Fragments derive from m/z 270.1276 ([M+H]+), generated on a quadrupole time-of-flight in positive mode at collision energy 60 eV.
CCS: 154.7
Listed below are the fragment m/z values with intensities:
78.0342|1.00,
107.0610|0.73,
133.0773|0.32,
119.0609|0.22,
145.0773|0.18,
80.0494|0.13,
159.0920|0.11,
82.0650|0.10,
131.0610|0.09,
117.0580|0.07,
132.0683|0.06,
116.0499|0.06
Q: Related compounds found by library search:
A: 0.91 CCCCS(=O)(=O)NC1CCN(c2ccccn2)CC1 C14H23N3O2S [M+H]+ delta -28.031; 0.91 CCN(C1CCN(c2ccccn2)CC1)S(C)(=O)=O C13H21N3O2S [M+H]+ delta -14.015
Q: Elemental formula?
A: C12H19N3O2S
Q: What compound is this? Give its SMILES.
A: CN(C1CCN(c2ccccn2)CC1)S(C)(=O)=O
